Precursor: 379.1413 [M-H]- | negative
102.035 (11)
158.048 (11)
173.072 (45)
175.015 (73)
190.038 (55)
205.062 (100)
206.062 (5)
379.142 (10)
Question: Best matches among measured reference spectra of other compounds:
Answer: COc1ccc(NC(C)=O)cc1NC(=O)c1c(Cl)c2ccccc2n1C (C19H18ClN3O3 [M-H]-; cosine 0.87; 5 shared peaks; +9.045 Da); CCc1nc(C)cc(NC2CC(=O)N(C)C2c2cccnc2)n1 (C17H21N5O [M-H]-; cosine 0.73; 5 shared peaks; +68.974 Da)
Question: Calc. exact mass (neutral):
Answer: 380.1485
Question: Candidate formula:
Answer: C20H20N4O4
Question: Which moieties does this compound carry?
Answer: amide; methoxy; benzene ring
Question: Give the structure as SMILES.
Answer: COc1ccc(NC(C)=O)cc1NC(=O)Cc1nn(C)c(=O)c2ccccc12
Question: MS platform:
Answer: Bruker timsTOF Pro 2
Question: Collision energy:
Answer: 20/40/60 eV combined
Question: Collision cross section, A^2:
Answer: 193.2
